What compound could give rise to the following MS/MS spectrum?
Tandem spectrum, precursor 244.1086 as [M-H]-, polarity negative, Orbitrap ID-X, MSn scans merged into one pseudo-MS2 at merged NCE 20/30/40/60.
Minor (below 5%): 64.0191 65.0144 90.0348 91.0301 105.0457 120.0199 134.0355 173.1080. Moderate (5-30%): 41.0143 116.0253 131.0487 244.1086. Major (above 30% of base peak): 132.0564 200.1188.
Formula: C13H15N3O2
Smiles: Cc1cc(C(=O)O)c2cnn(C3CCCC3)c2n1
